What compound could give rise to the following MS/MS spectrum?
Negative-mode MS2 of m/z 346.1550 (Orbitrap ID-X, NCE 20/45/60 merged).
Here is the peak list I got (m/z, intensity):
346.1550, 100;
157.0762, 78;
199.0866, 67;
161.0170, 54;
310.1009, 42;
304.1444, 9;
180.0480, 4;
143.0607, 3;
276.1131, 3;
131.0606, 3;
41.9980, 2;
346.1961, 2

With [M-H]- as the ion type, we get M = 346.1550 + 1.0073 = 347.1623.
Entry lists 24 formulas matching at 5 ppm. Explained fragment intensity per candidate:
C16H22ClN7 -0.7 ppm, 61%
C14H18FN9O +1.3 ppm, 62%
C11H19F2N9O2 -2.0 ppm, 62%
C21H21N3O2 -3.2 ppm, 62%
Tied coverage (C21H21N3O2 / C14H18FN9O). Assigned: C21H21N3O2 | -3.2 ppm | RDBE 13
Main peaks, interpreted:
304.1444 C19H18N3O-, loss of ketene (C2H2O)
199.0866 C12H11N2O-, loss of C9H9NO
157.0762 C10H9N2-, loss of C11H11NO2
Substructure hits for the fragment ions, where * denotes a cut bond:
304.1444 *Nc1cc(C(=O)NC(C)c2ccccc2)c2ccc(C)nc2c1
199.0866 *c1cc(NC(C)=O)cc2nc(C)ccc12
157.0762 *Nc1cc(*)c2ccc(C)nc2c1
Final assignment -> 7-ACETAMIDO-2-METHYL-N-(1-PHENYLETHYL)QUINOLINE-5-CARBOXAMIDE, C21H21N3O2, CC(=O)Nc1cc(C(=O)NC(C)c2ccccc2)c2ccc(C)nc2c1
